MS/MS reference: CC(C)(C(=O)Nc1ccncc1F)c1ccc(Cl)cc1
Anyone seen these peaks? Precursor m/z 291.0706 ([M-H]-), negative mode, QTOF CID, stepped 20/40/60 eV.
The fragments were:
291.0698 = 100 C15H13ClFN2O-
153.0470 = 50
117.0686 = 36
217.0561 = 6
Collision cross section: 167.2
